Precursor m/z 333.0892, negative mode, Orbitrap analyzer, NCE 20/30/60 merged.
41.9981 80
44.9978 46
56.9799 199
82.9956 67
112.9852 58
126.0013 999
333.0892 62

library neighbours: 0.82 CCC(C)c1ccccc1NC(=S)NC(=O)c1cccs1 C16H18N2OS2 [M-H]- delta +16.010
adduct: [M-H]-
neutral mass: 334.0963
formula: C14H17F3N2O2S
fragments: 126.0013 C5H4NOS-, 82.9956 C4H3S-, 41.9981 CNO-
diagnostic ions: 41.9981 = cyanate
smiles: NC(=O)c1ccc(C(=O)NCC2CCC(C(F)(F)F)CC2)s1
